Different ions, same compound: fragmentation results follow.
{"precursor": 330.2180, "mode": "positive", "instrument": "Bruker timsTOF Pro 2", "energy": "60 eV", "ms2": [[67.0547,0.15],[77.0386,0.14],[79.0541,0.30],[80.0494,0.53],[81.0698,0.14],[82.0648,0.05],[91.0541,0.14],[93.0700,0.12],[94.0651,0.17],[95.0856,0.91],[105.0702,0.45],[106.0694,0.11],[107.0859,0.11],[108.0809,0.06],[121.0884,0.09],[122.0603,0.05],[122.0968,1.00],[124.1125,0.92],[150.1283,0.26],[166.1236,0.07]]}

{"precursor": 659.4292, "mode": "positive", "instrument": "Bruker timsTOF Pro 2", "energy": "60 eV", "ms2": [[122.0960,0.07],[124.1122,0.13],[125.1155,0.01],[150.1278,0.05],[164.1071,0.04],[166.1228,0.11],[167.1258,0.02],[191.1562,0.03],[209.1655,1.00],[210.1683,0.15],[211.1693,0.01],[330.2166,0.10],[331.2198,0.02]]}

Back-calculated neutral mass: 329.2107 from 330.2180 as [M+H]+; 329.2110 from 659.4292 as [2M+H]+.
formula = C19H27N3O2
fragments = from the [M+H]+ precursor, 124.1125 C8H14N+; 122.0968 C8H12N+; 105.0702 C8H9+; 95.0856 C7H11+; 80.0494 C5H6N+
smiles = CC(=O)N1CC2CCCC(NC(C)C(=O)Nc3ccccc3)C2C1
name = 2-[(2-acetyl-octahydro-1H-isoindol-4-yl)amino]-N-phenylpropanamide
